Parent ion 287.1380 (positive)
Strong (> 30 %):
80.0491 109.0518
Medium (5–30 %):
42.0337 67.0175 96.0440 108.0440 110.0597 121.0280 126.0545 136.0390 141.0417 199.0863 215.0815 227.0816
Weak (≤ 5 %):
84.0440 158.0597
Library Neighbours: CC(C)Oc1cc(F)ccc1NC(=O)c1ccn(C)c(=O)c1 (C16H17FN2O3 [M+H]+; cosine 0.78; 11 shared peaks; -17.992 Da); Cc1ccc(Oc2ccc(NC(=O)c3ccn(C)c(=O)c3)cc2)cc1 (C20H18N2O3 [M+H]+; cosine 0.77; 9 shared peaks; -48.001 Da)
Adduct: [M+H]+
Neutral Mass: 286.1317
Formula: C16H18N2O3
Fragments: 215.0815 C12H11N2O2+, 109.0518 C6H7NO+, 80.0491 C5H6N+
Smiles: CC(C)Oc1ccccc1NC(=O)c1ccn(C)c(=O)c1
Name: 1-methyl-2-oxo-N-[2-(propan-2-yloxy)phenyl]-1,2-dihydropyridine-4-carboxamide
Instrument: Orbitrap ID-X
Collision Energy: NCE 60
